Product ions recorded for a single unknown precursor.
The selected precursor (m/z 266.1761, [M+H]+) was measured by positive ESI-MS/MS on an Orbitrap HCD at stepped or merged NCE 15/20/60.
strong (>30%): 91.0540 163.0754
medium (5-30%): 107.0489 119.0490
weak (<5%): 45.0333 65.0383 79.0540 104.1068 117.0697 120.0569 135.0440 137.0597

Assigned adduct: [M+H]+. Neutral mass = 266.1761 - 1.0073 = 265.1688 Da.
4 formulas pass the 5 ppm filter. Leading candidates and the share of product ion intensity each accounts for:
C12H24FNO4 -0.4 ppm, 3%
C8H23N7OS +1.3 ppm, 63%
C15H23NO3 +3.9 ppm, 100%
C13H25F2NS +4.7 ppm, 0%
m/z 117.0697 cannot arise from C8H23N7OS, but from C15H23NO3 it is readily C9H9+.
Consensus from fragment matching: C15H23NO3 (+3.9 ppm error, RDBE 5).
Assigned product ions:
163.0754 C10H11O2+, loss of C5H13NO
119.0490 C8H7O+, loss of C7H17NO2
107.0489 C7H7O+, loss of C8H17NO2
104.1068 C5H14NO+, loss of C10H10O2
91.0540 C7H7+, loss of C8H17NO3; benzyl/tropylium
65.0383 C5H5+, loss of C10H19NO3
The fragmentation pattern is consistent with C(O)(CNC(C)c1ccc2c(c1)OCCO2)C(C)C, formula C15H23NO3.
